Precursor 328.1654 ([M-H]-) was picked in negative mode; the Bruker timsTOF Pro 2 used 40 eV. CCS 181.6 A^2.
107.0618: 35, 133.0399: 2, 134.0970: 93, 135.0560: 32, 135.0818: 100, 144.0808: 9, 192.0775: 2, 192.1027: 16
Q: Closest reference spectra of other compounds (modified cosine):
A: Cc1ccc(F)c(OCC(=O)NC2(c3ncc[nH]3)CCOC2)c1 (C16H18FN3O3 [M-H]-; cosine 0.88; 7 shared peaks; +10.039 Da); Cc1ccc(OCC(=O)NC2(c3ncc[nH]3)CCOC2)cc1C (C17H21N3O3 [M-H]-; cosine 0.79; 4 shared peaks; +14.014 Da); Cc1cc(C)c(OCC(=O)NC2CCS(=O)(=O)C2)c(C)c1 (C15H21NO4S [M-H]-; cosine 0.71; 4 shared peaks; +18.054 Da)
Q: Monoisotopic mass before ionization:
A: 329.1739
Q: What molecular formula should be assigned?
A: C18H23N3O3
Q: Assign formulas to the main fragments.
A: 192.1027 C11H14NO2-, 135.0818 C9H11O-, 135.0560 C7H7N2O-, 134.0970 C9H12N-, 107.0618 C6H7N2-
Q: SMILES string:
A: c1(C)cc(C)c(OCC(=O)NC2(c3ncc[nH]3)CCOC2)c(C)c1
